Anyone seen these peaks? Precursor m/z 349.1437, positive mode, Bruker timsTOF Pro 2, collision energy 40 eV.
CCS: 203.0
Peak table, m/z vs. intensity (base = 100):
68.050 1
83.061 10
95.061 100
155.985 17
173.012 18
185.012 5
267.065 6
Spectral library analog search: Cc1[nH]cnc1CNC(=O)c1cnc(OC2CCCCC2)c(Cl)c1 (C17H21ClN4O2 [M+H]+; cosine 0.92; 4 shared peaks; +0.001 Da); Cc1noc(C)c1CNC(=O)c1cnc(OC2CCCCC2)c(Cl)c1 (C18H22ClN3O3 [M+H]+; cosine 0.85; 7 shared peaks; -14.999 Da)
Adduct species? [M+H]+
Suggest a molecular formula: C17H21ClN4O2
Which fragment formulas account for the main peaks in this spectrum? 267.065 C11H12ClN4O2+; 185.012 C7H6ClN2O2+; 173.012 C6H6ClN2O2+; 155.985 C6H3ClNO2+; 95.061 C5H7N2+; 83.061 C4H7N2+
Which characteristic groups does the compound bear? amide; pyridine; pyrazole; aryl chloride
Translate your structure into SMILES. Cc1[nH]ncc1CNC(=O)c1cnc(OC2CCCCC2)c(Cl)c1
